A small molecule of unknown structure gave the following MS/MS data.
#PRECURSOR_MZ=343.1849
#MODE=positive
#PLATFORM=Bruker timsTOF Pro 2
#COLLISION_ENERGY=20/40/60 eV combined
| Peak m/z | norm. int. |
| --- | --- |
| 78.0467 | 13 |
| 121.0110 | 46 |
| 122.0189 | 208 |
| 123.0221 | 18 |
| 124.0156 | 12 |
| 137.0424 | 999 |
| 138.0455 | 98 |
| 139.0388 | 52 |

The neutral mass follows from [M+H]+ as 343.1849 - 1.0073 = 342.1776 Da.
Elemental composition C20H26N2OS (+3.0 ppm, RDBE 9), picked from 46 formulas within 10 ppm.
Identify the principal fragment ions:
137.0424 C8H9S+, loss of C12H18N2O
122.0189 C7H6S+, loss of C13H21N2O
121.0110 C7H5S+, loss of C13H22N2O
Assign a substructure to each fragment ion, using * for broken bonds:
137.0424 *Cc1ccc(SC)cc1
122.0189 *c1ccc(SC)cc1
121.0110 *c1ccc(SC)cc1
The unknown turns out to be 2-[methyl({[4-(methylsulfanyl)phenyl]methyl})amino]-N-[(4-methylphenyl)methyl]propanamide; its formula is C20H26N2OS and its SMILES is CSc1ccc(CN(C)C(C)C(=O)NCc2ccc(C)cc2)cc1.
